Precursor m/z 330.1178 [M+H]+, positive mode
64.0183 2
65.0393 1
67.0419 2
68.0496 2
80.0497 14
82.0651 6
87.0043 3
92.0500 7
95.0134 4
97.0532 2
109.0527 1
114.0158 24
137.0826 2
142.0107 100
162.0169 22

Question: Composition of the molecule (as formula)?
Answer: C13H14F3N5O2
Question: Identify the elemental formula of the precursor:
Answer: C13H15F3N5O2+
Question: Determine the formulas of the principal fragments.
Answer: 162.0169 C6H3F3NO+; 95.0134 C5H3O2+; 82.0651 C5H8N+; 80.0497 C5H6N+
Question: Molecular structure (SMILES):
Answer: COC1CN(C(=O)c2c[nH]c(C(F)(F)F)c2)CC1c1c[nH]nn1
Question: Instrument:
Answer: Bruker timsTOF Pro 2
Question: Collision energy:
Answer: 60 eV
Question: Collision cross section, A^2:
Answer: 172.4
